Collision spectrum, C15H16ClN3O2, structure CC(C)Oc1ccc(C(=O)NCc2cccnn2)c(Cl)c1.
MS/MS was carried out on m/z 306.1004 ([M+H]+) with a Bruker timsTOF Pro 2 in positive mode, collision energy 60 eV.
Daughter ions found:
72.985 200
99.000 999
126.995 428
154.990 893
Ion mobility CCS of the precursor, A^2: 174.7
